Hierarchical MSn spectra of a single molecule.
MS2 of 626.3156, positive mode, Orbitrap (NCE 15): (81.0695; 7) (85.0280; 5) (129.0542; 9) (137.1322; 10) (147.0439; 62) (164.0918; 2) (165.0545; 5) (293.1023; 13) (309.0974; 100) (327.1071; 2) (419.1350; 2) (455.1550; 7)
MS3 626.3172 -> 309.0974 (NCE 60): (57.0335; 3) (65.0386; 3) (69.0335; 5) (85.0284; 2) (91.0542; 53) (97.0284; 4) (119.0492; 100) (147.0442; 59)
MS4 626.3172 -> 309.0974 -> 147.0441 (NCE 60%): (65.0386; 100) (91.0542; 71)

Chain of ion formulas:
C31H48NO12+ -(C16H31NO5)-> C15H17O7+ -(C6H10O5)-> C9H7O2+
{"adduct": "[M+NH4]+", "formula": "C31H44O12", "smiles": "CC(C)=CCCC(C)=CCOC1OC(CO)C(OC(=O)C=Cc2ccc(O)cc2)C(OC2OC(C)C(O)C(O)C2O)C1O", "name": "ligurobustoside C", "main_family": "Oleaceae"}
